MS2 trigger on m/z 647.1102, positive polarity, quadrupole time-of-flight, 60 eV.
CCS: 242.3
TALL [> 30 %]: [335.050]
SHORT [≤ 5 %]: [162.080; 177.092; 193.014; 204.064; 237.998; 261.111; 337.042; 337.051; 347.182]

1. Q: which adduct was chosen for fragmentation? [2M+Na]+
2. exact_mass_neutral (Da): 312.0602
3. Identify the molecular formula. C13H16N2O3S2
4. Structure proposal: Cc1nc(S(=O)(=O)NCC(C)O)c(-c2ccccc2)s1
5. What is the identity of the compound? N-[(2R)-2-hydroxypropyl]-2-methyl-5-phenyl-1,3-thiazole-4-sulfonamide
